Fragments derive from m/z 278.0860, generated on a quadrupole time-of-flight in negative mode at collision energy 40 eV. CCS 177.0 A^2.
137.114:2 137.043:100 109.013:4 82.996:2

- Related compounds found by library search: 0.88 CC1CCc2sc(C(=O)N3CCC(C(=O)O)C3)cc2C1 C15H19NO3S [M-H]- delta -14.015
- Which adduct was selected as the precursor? [M-H]-
- Suggest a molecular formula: C14H17NO3S
- To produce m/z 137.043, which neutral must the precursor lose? C6H7NO3
- What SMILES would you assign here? O=C(O)C1CCN(C(=O)c2cc3c(s2)CCCC3)C1
- Exam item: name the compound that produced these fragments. 1-(4,5,6,7-tetrahydro-1-benzothiophene-2-carbonyl)pyrrolidine-3-carboxylic acid
